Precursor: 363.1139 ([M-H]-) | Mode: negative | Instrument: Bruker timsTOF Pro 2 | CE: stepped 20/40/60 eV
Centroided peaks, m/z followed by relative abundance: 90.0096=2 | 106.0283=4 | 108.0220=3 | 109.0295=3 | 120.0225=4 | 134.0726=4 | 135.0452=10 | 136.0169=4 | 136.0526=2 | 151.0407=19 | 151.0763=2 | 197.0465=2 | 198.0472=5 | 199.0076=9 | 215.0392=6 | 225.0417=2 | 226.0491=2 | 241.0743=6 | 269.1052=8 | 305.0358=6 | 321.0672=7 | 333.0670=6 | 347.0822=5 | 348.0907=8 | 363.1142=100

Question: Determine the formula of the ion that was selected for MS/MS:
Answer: C16H19N4O4S-
Question: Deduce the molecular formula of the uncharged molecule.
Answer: C16H20N4O4S
Question: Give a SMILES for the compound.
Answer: COc1cc(C)c(S(=O)(=O)Nc2nn(C(C)C)cc2C#N)cc1OC
